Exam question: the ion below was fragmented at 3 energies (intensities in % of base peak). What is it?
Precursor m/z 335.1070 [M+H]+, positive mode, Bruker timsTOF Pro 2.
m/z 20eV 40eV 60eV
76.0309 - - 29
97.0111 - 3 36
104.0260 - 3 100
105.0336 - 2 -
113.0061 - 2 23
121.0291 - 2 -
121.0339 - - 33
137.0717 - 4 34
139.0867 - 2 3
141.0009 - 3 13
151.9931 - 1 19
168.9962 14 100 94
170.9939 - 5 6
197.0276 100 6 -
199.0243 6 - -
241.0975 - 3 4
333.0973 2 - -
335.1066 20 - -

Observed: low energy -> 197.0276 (C9H9O3S+) base peak; high energy -> 104.0260 (C7H4O+) base peak.
Question: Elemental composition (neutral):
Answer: C16H18N2O4S
Question: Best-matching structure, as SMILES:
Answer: CCS(=O)(=O)c1ccccc1C(=O)N(C)c1ccc(OC)nc1
